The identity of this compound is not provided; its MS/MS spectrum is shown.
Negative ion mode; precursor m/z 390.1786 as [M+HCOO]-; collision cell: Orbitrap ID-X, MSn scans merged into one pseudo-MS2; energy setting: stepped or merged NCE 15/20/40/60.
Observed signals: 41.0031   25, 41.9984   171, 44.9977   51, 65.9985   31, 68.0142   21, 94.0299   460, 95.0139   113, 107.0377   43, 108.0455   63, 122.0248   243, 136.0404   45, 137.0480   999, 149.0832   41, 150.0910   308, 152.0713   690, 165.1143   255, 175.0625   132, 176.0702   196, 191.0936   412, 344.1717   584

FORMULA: C17H23N5O3
SMILES: n1c(N(C)C)nc(C)c(NC(=O)Nc2cc(OC)cc(OC)c2)c1C
